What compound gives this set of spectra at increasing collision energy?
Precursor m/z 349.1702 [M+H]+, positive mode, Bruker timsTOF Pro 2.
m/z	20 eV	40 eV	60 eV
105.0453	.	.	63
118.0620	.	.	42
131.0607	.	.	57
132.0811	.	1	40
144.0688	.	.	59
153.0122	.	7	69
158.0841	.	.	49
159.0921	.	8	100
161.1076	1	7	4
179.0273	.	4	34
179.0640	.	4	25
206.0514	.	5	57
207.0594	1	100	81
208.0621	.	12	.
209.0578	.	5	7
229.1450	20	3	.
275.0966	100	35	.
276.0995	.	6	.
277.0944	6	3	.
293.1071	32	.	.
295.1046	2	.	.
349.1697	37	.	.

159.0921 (C10H11N2+) becomes the base peak at high energy, while 275.0966 (C13H15N4OS+) holds that role at low energy.
Q: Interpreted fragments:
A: 293.1071 C13H17N4O2S+, 275.0966 C13H15N4OS+, 229.1450 C13H17N4+, 207.0594 C10H11N2OS+, 206.0514 C10H10N2OS+, 179.0640 C9H11N2S+, 179.0273 C8H7N2OS+, 159.0921 C10H11N2+
Q: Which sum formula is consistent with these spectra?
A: C17H24N4O2S
Q: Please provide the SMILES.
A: CC(C)(C)S(=O)(=O)c1ccc(N2CCC(n3cccn3)CC2)cn1
